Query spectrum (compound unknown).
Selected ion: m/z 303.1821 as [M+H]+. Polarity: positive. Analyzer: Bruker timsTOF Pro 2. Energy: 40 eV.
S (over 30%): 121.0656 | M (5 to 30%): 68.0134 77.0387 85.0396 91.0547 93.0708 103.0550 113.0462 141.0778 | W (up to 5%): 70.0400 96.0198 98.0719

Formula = C16H22N4O2
Smiles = CCn1nncc1C(=O)NC(C)c1ccc(OC(C)C)cc1
